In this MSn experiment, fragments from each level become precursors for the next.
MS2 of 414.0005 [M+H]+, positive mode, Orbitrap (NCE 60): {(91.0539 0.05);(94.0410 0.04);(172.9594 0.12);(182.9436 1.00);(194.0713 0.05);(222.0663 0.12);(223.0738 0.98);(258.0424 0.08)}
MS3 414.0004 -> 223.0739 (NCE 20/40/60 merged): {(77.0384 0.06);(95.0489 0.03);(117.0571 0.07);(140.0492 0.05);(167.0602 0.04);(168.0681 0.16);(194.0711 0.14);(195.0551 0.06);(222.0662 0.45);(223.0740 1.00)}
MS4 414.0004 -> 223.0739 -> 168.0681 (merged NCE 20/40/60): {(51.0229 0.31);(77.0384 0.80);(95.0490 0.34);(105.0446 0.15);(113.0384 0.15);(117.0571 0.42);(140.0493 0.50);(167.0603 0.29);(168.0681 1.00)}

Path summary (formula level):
C19H14BrClN3O+ -(C6H5BrCl)-> C13H9N3O+ -(C2HNO)-> C11H8N2+
Formula	C19H13BrClN3O
Smiles	Cc1c(C#N)c(N)c(C(=O)c2ccc(Br)cc2)n1-c1ccc(Cl)cc1
Name	4-amino-5-(4-bromobenzoyl)-1-(4-chlorophenyl)-2-methyl-1H-pyrrole-3-carbonitrile
